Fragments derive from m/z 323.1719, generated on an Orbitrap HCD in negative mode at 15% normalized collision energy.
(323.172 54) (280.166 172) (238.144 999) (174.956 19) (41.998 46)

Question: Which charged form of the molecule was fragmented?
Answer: [M-H]-
Question: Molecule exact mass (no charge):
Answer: 324.1798
Question: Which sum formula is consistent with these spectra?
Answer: C15H24N4O4
Question: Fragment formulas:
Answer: 280.166 C14H22N3O3-, 41.998 CNO-
Question: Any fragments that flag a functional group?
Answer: 41.998 = cyanate
Question: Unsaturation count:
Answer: 6
Question: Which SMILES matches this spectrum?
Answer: ONC(=O)CC(CCCC1CCCCC1)c1nc(C(N)=O)no1
